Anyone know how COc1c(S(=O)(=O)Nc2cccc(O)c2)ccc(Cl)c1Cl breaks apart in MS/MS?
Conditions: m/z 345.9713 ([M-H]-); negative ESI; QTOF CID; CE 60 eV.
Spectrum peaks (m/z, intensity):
107.036/0.35 107.039/0.48 [C6H5NO-] 108.047/0.22 [C6H6NO-] 138.035/1.00 139.043/0.95 159.946/0.54 166.029/0.41 167.038/0.37 175.941/0.22 202.007/0.22 230.000/0.69
CCS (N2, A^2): 172.7
